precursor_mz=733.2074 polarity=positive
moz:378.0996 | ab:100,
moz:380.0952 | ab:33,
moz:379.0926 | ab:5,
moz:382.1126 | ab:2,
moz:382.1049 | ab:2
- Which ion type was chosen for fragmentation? [2M+Na]+
- What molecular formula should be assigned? C19H18ClN3O2
- Instrument: Bruker timsTOF Pro 2
- CE: 20 eV
